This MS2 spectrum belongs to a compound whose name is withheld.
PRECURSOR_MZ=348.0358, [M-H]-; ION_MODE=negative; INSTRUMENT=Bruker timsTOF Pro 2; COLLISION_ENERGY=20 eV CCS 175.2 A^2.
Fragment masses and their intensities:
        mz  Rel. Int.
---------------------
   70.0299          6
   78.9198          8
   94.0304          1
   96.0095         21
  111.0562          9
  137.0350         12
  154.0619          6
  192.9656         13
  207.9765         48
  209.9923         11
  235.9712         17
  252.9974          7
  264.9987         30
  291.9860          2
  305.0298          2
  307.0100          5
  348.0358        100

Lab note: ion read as [M-H]-, so M = 348.0358 + 1.0073 = 349.0431 Da.
Elemental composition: C15H16BrN3O2, +1.4 ppm, RDBE 9.
Here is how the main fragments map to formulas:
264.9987 C11H10BrN2O-, loss of C4H5NO
235.9712 C10H7BrNO-, loss of C5H8N2O
207.9765 C9H7BrN-, loss of C6H8N2O2
192.9656 C9H6Br-, loss of C6H9N3O2
137.0350 C6H5N2O2-, loss of C9H10BrN
Fragment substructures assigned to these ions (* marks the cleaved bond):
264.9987 *CNC(=O)NC1CCc2c(Br)cccc21
235.9712 *C(=O)NC1CCc2c(Br)cccc21
207.9765 *NC1CCc2c(Br)cccc21
192.9656 *C1CCc2c(Br)cccc21
Structure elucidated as Cc1cc(CNC(=O)NC2CCc3c(Br)cccc32)on1; its formula is C15H16BrN3O2.
